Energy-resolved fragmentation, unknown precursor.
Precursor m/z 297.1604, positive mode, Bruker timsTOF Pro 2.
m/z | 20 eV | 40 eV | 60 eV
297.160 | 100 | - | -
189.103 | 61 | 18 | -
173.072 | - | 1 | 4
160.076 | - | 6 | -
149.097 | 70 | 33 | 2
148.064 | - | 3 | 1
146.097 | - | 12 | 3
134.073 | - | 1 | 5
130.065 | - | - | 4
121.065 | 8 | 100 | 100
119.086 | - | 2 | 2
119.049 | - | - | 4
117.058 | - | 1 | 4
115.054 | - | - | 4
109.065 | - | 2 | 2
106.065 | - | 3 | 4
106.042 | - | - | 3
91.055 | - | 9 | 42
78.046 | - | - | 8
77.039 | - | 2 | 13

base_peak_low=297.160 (C18H21N2O2+); base_peak_high=121.065 (C8H9O+)
By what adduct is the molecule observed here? [M+H]+
Predicted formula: C18H20N2O2
Inferred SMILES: CCC(Nc1ccc2c(c1)C(=O)NC2)c1ccc(OC)cc1
